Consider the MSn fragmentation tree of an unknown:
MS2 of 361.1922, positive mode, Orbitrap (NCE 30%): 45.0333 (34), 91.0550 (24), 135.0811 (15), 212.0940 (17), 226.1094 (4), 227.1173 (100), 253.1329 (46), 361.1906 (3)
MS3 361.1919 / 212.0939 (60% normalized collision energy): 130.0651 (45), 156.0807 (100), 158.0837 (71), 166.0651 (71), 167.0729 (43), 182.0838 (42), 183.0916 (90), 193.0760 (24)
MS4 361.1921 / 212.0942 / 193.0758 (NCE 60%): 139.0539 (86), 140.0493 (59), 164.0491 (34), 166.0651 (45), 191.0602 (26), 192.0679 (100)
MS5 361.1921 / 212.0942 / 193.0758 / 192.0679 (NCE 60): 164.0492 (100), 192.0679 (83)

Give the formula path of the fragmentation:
C20H26FN2O3+, minus C7H14FO2 gives C13H12N2O+, minus H3O gives C13H9N2+, minus H gives C13H8N2+
adduct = [M+H]+
formula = C20H25FN2O3
smiles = CNc1ccc(C=Cc2ccc(OCCOCCOCCF)nc2)cc1
name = Flobetapir
